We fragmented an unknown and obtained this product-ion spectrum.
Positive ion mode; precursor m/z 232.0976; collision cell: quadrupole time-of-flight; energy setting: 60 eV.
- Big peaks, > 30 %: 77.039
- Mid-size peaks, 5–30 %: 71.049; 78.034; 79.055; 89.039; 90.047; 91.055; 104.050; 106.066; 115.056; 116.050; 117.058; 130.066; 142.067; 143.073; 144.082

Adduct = [M+H-CH3OH]+
Formula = C14H17NO4
Groups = ester, amide, methoxy, benzene ring
Smiles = COC(=O)c1ccc(C)c(NC(=O)C2CCCO2)c1
